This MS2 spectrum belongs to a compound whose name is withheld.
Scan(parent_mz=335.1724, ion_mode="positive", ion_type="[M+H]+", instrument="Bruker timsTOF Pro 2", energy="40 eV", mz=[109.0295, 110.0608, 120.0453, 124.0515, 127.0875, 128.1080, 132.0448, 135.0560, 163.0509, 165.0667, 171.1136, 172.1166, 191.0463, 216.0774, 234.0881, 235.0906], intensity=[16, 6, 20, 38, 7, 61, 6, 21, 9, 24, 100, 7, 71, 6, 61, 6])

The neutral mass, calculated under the [M+H]+ assumption, is 335.1724 - 1.0073 = 334.1651 Da.
Entry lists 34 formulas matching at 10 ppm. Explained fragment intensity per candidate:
C16H22N4O4 +3.0 ppm, 97%
C11H23ClN8O2 +5.6 ppm, 79%
C10H23N8O3P +6.1 ppm, 78%
C12H24FN6O2P -9.3 ppm, 79%
C16H22N4O4 accounts for the largest share of fragment intensity and is selected (+3.0 ppm, RDBE 8).
Consistent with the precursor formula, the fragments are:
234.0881 C11H12N3O3+, loss of C5H11NO
191.0463 C9H7N2O3+, loss of C7H16N2O
171.1136 C8H15N2O2+, loss of C8H8N2O2
128.1080 C7H14NO+, loss of C9H9N3O3
124.0515 C5H6N3O+, loss of C11H17NO3
For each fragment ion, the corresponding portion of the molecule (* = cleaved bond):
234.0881 *CCNC(=O)Nc1cc(-c2ccoc2C)on1
191.0463 *C(=O)Nc1cc(-c2ccoc2C)on1
171.1136 *C(=O)NCCN1CCOC(C)C1
128.1080 *CCN1CCOC(C)C1
Our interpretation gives 3-[5-(2-methylfuran-3-yl)-1,2-oxazol-3-yl]-1-[2-(2-methylmorpholin-4-yl)ethyl]urea (C16H22N4O4): Cc1occc1-c1cc(NC(=O)NCCN2CCOC(C)C2)no1
